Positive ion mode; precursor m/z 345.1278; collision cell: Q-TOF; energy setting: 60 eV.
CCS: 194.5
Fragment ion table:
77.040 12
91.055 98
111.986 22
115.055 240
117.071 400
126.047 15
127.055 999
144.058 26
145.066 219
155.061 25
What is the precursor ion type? [M+H]+
Proposed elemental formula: C18H20N2O3S
SMILES: CC(C)c1ccc(C2CC2C(=O)NCc2nc(C(=O)O)cs2)cc1
Compound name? 2-[({2-[4-(propan-2-yl)phenyl]cyclopropyl}formamido)methyl]-1,3-thiazole-4-carboxylic acid
